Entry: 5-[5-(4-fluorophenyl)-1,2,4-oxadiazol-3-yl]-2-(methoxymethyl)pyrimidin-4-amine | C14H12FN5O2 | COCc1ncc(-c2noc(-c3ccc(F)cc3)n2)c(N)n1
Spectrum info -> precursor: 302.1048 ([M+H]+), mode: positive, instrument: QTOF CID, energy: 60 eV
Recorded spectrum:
# low [≤ 5 %]
74.016	97.011	119.048
# mid [5–30 %]
75.023	76.030	104.026
# high [> 30 %]
95.030	123.025
Collision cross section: 166.6
